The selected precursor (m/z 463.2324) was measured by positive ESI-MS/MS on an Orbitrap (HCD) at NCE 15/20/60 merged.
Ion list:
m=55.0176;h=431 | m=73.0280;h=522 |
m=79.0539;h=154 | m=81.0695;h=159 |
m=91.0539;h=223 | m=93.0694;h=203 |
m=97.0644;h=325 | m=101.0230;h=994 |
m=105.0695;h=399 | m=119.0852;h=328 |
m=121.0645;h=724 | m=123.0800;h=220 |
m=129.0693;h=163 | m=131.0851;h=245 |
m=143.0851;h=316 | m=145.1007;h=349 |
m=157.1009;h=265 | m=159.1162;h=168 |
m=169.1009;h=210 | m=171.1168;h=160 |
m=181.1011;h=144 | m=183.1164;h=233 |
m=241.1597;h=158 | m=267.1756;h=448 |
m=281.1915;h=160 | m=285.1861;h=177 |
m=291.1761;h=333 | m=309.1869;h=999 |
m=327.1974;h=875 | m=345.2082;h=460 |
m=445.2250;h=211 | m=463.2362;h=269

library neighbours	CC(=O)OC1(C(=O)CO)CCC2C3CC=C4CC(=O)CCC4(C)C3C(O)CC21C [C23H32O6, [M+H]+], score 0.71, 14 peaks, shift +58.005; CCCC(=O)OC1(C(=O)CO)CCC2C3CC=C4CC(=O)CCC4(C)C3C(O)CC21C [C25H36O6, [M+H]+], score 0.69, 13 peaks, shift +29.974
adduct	[M+H]+
neutral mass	462.2254
formula	C25H34O8
fragments	121.0645 C8H9O+; 101.0230 C4H5O3+; 73.0280 C3H5O2+
class	Lipids and lipid-like molecules > Steroids and steroid derivatives > Pregnane steroids
smiles	C12(C)CC(O)C3C(CCC4=CC(=O)CCC43C)C1CCC2(O)C(=O)COC(=O)CCC(=O)O
name	hydrocortisone hemisuccinate
